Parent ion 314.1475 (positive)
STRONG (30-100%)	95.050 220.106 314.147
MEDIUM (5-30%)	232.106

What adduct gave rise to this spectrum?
[M+H]+
Deduce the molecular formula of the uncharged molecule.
C15H18F3N3O
Top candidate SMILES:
C(NCC1CCc2nc(C(F)(F)F)cn2C1)c1ccc(C)o1
Name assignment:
[(5-methylfuran-2-yl)methyl]({[2-(trifluoromethyl)-5H,6H,7H,8H-imidazo[1,2-a]pyridin-6-yl]methyl})amine
Instrument:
Bruker timsTOF Pro 2
Collision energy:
20 eV
CCS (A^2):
167.2
